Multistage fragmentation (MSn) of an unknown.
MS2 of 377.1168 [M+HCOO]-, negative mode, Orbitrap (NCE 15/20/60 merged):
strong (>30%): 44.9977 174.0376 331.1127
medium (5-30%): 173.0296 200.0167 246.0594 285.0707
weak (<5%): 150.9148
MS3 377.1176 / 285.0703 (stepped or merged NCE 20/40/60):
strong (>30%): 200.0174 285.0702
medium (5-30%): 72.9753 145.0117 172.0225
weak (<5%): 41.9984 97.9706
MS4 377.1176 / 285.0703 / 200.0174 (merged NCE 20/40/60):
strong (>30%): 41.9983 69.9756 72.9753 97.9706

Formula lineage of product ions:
C18H21N2O5S-, minus C3H8O3 gives C15H13N2O2S-, minus C4H7NO gives C11H6NOS-
So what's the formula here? C17H20N2O3S. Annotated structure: CCCNC(=O)Nc1cc(-c2ccccc2)sc1C(=O)OCC.
